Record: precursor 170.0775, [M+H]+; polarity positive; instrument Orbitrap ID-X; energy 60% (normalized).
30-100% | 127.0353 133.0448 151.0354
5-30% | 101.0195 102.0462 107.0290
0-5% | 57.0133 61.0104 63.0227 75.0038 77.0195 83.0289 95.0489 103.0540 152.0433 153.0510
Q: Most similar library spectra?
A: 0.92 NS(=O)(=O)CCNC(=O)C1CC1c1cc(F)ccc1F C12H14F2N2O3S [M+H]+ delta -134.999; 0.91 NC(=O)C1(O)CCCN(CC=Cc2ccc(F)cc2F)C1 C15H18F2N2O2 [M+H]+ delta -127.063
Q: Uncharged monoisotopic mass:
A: 169.0703
Q: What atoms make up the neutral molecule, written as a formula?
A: C9H9F2N
Q: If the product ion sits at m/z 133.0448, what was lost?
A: FH4N
Q: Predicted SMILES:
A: NC1CC1c1ccc(F)c(F)c1
